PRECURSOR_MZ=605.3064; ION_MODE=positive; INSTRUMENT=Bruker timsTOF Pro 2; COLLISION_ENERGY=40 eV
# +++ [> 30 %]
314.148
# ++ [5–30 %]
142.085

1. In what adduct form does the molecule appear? [2M+Na]+
2. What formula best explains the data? C15H21N3O3
3. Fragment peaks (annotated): 314.148 C15H21N3NaO3+, 142.085 C5H13NNaO2+
4. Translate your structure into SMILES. C(C)(NC(=O)NCC(C)(O)COC)c1cccc(C#N)c1
